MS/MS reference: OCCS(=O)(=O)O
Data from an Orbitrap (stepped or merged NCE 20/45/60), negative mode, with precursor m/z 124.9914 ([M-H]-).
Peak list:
79.957:100[O3S-] 124.991:89[C2H5O4S-] 94.980:22[CH3O3S-] 106.980:6[C2H3O3S-]
